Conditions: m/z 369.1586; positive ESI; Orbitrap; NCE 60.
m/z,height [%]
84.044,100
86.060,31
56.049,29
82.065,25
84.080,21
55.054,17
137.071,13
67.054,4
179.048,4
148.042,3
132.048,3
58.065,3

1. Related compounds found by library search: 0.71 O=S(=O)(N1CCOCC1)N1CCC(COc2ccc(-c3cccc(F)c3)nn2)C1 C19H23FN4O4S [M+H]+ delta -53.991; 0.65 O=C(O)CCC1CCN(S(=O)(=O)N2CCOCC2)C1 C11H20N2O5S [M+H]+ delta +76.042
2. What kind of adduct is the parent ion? [M+H]+
3. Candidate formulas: C16H24N4O4S (-1.4 ppm), C16H30ClFN2S2 (-2.6 ppm), C16H21F5N2O2 (-2.7 ppm); 40 CHNOPSFCl formulas within 5 ppm
4. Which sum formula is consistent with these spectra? C16H24N4O4S
5. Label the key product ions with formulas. 86.060 C4H8NO+; 84.044 C4H6NO+; 56.049 C3H6N+
6. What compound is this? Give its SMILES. O=S(=O)(N1CCOCC1)N1CCC(COc2ccc(C3CC3)nn2)C1
7. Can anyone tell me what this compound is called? 4-[(3-{[(6-cyclopropylpyridazin-3-yl)oxy]methyl}pyrrolidin-1-yl)sulfonyl]morpholine
